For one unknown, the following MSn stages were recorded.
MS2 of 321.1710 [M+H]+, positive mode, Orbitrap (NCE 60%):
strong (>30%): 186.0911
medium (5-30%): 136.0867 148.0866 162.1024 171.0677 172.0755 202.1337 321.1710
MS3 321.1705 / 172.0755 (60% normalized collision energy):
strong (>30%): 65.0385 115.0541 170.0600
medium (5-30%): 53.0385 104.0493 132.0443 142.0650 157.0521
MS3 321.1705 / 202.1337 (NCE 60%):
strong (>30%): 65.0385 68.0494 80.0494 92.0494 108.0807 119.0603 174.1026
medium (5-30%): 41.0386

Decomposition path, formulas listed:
C19H21N4O+, minus C8H11N3 gives C11H10NO+
C19H21N4O+, minus C7H5NO gives C12H16N3+
FORMULA: C19H20N4O
SMILES: C1CCN(c2ccnc(C3CC3)n2)CC1c1nc2ccccc2o1
